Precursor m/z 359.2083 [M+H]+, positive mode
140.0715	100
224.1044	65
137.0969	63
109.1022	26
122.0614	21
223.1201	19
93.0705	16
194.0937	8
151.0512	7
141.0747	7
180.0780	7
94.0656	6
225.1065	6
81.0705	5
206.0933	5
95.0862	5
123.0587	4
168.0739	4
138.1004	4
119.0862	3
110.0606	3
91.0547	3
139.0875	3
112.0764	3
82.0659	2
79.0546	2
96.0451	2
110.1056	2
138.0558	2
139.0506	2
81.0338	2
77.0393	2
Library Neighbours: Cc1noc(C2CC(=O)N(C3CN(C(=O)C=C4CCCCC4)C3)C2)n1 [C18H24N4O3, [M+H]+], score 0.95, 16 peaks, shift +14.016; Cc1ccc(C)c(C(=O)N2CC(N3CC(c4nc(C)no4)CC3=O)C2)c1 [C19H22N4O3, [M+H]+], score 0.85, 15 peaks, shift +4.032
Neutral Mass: 358.2005
Formula: C19H26N4O3
Fragments: 223.1201 C10H15N4O2+, 137.0969 C9H13O+, 122.0614 C7H8NO+, 109.1022 C8H13+, 93.0705 C7H9+
Smiles: Cc1noc(C2CC(=O)N(C3CN(C(=O)C=C4CCC(C)CC4)C3)C2)n1
Instrument: Bruker timsTOF Pro 2
Collision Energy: 40 eV
Ccs: 194.2
